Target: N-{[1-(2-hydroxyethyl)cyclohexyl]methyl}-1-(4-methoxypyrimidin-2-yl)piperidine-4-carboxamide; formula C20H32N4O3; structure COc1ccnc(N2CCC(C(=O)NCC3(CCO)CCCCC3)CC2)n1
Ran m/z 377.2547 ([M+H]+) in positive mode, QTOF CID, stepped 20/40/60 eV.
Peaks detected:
Tall (above 30% of base peak): 377.256 [C20H33N4O3+]. Medium (5-30%): 109.040 [C5H5N2O+], 138.067 [C6H8N3O+], 164.083 [C8H10N3O+], 192.114 [C10H14N3O+], 220.109 [C11H14N3O2+]. Short (below 5%): 238.119.
Collision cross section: 187.7
